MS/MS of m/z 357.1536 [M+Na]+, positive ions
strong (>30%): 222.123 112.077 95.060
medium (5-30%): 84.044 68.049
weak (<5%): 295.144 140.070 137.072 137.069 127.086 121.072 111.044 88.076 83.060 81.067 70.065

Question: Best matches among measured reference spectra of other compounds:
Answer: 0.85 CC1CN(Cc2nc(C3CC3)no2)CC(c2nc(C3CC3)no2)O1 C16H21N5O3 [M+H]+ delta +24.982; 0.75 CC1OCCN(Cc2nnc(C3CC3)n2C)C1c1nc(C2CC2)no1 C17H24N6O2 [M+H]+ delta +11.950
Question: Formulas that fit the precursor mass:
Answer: C8H24ClFN8O3 (0.0 ppm), C16H22N4O4 (+0.8 ppm), C15H26O8 (+4.8 ppm), C16H25ClF2N2O (+6.1 ppm), C12H18N10O2 (+8.9 ppm); 33 CHNOPSFCl formulas within 10 ppm
Question: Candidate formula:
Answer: C16H22N4O4
Question: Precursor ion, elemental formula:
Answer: C16H22N4NaO4+
Question: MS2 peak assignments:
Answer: 222.123 C11H16N3O2+; 112.077 C6H10NO+; 95.060 C5H7N2+; 84.044 C4H6NO+; 68.049 C4H6N+
Question: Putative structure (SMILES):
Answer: COCc1cc(CN2CC(C)OC(c3nc(C4CC4)no3)C2)no1
Question: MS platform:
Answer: Bruker timsTOF Pro 2
Question: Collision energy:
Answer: 40 eV
Question: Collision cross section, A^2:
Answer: 184.7
